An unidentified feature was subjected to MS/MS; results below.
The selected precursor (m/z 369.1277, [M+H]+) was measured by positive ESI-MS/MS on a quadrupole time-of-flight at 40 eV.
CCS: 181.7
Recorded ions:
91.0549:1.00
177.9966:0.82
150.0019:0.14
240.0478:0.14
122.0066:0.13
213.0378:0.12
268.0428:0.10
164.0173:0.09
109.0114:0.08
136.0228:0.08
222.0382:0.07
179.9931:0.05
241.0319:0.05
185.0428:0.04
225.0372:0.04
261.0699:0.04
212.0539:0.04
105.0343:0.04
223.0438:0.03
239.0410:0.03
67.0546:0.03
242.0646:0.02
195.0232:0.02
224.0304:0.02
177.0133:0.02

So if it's [M+H]+, the molecule itself is 369.1277 - 1.0073 = 368.1204 Da.
Considering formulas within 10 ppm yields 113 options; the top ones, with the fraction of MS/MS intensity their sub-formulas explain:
C17H21FN2O4S -0.5 ppm, 86%
C13H20N8OS2 +0.7 ppm, 87%
C14H19F3N2O6 +2.5 ppm, 79%
C20H20N2O3S +2.6 ppm, 98%
C12H16N8O6 +3.1 ppm, 94%
Highest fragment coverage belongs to C20H20N2O3S, which deviates by +2.6 ppm and has RDBE 12.
Fragment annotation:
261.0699 C13H13N2O2S+, loss of C7H8O
177.9966 C8H4NO2S+, loss of C12H17NO
150.0019 C7H4NOS+, loss of C13H17NO2
136.0228 C7H6NS+, loss of C13H15NO3
122.0066 C6H4NS+, loss of C14H17NO3
105.0343 C7H5O+, loss of C13H16N2O2S
91.0549 C7H7+, loss of C13H14N2O3S; benzyl/tropylium
Compound: N-[2-(benzyloxy)cyclopentyl]-5-(thiophen-2-yl)-1,3-oxazole-4-carboxamide. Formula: C20H20N2O3S. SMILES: O=C(NC1CCCC1OCc1ccccc1)c1ncoc1-c1cccs1.
FYI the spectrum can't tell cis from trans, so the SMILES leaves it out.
